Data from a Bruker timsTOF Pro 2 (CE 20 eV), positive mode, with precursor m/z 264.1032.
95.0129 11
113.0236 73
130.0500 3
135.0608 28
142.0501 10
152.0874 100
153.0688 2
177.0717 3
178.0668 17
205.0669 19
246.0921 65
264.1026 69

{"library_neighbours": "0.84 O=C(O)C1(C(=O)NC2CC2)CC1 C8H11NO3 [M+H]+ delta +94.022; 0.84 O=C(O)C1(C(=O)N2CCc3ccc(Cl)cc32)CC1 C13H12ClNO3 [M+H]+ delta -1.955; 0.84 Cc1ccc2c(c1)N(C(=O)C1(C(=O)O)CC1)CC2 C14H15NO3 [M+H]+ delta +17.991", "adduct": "[M+H]+", "formula": "C14H14FNO3", "fragments": "246.0921 C14H13FNO2+, 152.0874 C9H11FN+, 113.0236 C5H5O3+", "smiles": "c1(F)cccc(C2CC2NC(=O)C2(C(=O)O)CC2)c1", "name": "1-{[2-(3-fluorophenyl)cyclopropyl]carbamoyl}cyclopropane-1-carboxylic acid"}
